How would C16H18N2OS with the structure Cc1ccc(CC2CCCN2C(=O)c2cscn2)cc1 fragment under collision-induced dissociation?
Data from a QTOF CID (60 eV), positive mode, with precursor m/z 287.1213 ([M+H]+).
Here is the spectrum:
129.070 <7.8%> (C10H9+)
111.986 <100.0%> (C4H2NOS+)
105.070 <35.6%> (C8H9+)
103.055 <9.7%> (C8H7+)
91.055 <6.5%> (C7H7+)
83.991 <31.0%> (C3H2NS+)
79.055 <12.2%> (C6H7+)
77.039 <14.7%> (C6H5+)
Collision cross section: 162.1
